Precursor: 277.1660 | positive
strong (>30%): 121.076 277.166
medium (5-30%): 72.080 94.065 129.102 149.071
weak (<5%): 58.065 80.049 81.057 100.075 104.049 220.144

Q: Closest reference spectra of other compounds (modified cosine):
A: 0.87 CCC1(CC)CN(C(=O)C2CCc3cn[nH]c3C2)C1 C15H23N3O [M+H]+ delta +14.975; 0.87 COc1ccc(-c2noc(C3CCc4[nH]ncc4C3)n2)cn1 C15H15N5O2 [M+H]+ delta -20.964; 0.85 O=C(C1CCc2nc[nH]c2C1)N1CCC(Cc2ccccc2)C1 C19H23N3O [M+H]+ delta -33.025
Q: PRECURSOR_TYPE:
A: [M+H]+
Q: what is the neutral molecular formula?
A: C14H20N4O2
Q: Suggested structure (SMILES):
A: CC1CN(C(=O)C2CCCc3[nH]ncc32)CC(=O)N1C
Q: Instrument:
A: Orbitrap ID-X
Q: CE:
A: merged NCE 20/30/60
